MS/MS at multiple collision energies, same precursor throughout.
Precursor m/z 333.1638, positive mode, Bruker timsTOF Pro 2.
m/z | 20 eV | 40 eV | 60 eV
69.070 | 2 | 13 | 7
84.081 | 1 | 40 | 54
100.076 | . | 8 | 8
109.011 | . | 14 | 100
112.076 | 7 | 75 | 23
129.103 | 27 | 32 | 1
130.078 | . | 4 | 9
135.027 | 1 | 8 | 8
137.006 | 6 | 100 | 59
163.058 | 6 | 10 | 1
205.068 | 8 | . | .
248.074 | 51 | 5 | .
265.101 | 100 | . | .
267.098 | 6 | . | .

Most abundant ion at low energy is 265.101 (C13H17N2O2S+); at high energy it is 109.011 (C6H5S+).
{"adduct": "[M+H]+", "fragments": "265.101 C13H17N2O2S+; 248.074 C13H14NO2S+; 137.006 C7H5OS+; 129.103 C6H13N2O+; 112.076 C6H10NO+; 109.011 C6H5S+; 84.081 C5H10N+; 69.070 C5H9+", "formula": "C18H24N2O2S", "name": "1-{2-[(3-methylbut-2-en-1-yl)sulfanyl]benzoyl}piperidine-3-carboxamide", "smiles": "CC(C)=CCSc1ccccc1C(=O)N1CCCC(C(N)=O)C1"}
